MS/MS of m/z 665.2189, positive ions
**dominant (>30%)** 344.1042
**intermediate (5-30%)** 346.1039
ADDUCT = [2M+Na]+
NEUTRAL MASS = 321.1147
FORMULA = C15H19N3O3S
INSTRUMENT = Bruker timsTOF Pro 2
COLLISION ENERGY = 40 eV
CCS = 251.6
